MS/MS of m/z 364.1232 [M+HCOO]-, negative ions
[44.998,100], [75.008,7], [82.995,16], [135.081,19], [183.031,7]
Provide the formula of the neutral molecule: C17H21NO3S. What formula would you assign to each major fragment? 82.995 C4H3S-. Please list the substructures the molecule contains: amide, alcohol, benzene ring, thiophene. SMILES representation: CC(C)c1ccc(OCC(=O)NCC(O)c2cccs2)cc1. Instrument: Orbitrap ID-X. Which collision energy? NCE 60%.
